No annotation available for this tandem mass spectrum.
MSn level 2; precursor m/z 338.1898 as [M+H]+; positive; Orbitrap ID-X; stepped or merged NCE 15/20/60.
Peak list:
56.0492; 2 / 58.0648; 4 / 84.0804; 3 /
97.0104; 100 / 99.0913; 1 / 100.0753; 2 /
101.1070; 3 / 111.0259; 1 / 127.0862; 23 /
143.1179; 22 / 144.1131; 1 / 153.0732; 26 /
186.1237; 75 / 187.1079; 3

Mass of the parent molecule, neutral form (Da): 337.1824. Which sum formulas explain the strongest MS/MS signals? 186.1237 C8H16N3O2+; 153.0732 C9H13S+; 143.1179 C7H15N2O+; 127.0862 C6H11N2O+; 101.1070 C5H13N2+; 97.0104 C5H5S+; 84.0804 C5H10N+; 58.0648 C3H8N+. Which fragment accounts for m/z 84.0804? C5H10N+. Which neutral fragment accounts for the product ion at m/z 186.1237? C9H12S. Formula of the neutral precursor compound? C17H27N3O2S. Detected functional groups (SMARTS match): amide, urea, thiophene. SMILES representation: CC(=O)N1CCCN(C(=O)NC(CC(C)C)c2cccs2)CC1.
